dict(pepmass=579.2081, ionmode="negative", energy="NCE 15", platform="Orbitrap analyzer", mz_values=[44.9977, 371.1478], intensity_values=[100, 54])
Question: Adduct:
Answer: [M+HCOO]-
Question: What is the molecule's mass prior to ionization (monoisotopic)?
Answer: 534.2101
Question: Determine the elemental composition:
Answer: C27H34O11
Question: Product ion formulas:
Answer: 44.9977 CHO2-
Question: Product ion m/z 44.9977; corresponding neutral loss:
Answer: C27H34O11
Question: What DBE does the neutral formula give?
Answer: 11
Question: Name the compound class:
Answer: Lignans, neolignans and related compounds > Lignan glycosides
Question: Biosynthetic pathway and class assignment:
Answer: Shikimates and Phenylpropanoids / Lignans
Question: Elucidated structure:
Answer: COc1ccc(C2OCC3C(c4ccc(OC5OC(CO)C(O)C(O)C5O)c(OC)c4)OCC23)cc1OC
Question: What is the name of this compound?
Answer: Phillyrin
Question: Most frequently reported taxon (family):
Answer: Oleaceae
